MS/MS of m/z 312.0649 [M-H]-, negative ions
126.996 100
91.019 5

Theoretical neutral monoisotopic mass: 313.0717. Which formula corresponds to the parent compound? C14H16ClNO5. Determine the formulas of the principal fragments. 126.996 C6H4ClO-; 91.019 C6H3O-. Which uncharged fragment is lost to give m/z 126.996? C8H11NO4. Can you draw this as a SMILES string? c1(OCCC(=O)N2CCOC(C(=O)O)C2)ccccc1Cl. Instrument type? Bruker timsTOF Pro 2. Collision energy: 60 eV. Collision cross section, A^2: 169.7.
